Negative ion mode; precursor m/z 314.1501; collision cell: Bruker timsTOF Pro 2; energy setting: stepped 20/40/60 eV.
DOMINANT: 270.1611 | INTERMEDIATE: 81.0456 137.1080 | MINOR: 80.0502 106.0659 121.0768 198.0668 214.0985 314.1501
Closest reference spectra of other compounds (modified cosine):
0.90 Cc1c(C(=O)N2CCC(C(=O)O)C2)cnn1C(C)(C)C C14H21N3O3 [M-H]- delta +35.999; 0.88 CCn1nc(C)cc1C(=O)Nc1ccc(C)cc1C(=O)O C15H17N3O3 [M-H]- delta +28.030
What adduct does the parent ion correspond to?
[M-H]-
Formulas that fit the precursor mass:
C12H21F4N3O2 (+1.2 ppm), C17H21N3O3 (-2.9 ppm), C10H26FN5OS2 (+3.5 ppm), C10H27ClN5O2P (-5.4 ppm), C9H22FN5O6 (+6.2 ppm); 32 CHNOPSFCl formulas within 10 ppm
What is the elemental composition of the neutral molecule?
C17H21N3O3
Major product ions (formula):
270.1611 C16H20N3O-, 137.1080 C8H13N2-, 81.0456 C4H5N2-
Detected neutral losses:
CO2 (carbon dioxide) to 270.1611
Count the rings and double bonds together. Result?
9
Identify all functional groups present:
carboxylic acid; amide; benzene ring; pyrazole
Predicted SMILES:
Cc1c(C(=O)Nc2ccccc2CC(=O)O)cnn1C(C)(C)C
